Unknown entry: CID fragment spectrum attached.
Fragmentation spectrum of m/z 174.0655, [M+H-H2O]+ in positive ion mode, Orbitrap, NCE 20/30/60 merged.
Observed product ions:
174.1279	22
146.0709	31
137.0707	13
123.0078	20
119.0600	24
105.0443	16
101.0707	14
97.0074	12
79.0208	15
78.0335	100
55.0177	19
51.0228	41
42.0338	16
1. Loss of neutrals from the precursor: CO (carbon monoxide) to 146.0709
2. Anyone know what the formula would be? C9H9N3O2
3. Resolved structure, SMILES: Cc1cc(C)n2nc(C(=O)O)cc2n1
